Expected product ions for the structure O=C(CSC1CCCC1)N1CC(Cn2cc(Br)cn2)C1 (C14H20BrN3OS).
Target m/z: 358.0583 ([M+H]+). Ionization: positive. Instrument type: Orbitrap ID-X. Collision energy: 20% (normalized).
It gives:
+++ (over 30%) at m/z 358.0578.
++ (5 to 30%) at m/z 144.0477; 216.9972; 289.9958.
+ (up to 5%) at m/z 212.1104; 247.9852.
